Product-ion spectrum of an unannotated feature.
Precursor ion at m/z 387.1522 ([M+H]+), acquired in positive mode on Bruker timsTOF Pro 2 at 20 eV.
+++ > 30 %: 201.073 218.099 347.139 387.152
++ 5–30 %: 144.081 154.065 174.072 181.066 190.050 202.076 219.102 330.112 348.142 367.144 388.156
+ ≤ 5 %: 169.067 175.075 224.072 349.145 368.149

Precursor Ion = C21H21F2N2O3+
Fragments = 367.144 C21H20FN2O3+; 347.139 C21H19N2O3+; 218.099 C10H14F2NO2+; 201.073 C10H11F2O2+; 144.081 C10H10N+
Neutral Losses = FH (hydrogen fluoride) to 367.144
Formula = C21H20F2N2O3
Groups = methoxy, urea, benzene ring
Smiles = c12ccccc1cccc2NC(=O)NCCc1ccc(OC(F)F)c(OC)c1
